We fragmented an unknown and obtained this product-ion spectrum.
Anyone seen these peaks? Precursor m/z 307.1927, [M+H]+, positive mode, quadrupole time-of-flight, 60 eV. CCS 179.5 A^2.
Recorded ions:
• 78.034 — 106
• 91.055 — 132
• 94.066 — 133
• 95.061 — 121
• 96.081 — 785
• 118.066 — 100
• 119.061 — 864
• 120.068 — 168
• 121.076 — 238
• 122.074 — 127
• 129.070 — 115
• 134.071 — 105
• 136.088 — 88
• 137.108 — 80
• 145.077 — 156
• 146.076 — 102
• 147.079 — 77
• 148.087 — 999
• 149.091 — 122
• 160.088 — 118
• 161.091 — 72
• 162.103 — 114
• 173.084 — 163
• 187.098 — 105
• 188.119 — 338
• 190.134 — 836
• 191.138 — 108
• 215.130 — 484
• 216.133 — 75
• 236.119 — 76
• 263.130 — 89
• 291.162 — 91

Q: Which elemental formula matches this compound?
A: C19H22N4
Q: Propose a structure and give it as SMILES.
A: Cc1ccc(-c2nn3c(N4CCCC4)cc(C)nc3c2C)cc1
